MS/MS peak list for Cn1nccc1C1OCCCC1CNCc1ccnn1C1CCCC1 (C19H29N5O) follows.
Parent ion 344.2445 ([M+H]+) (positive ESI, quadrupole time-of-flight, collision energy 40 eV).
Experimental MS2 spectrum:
- intense (30-100%): 149.108 [C9H13N2+], 83.061 [C4H7N2+], 81.045 [C4H5N2+]
- moderate (5-30%): 247.156, 167.118 [C9H15N2O+], 110.072 [C5H8N3+], 95.061 [C5H7N2+], 67.055 [C5H7+]
CCS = 184.4
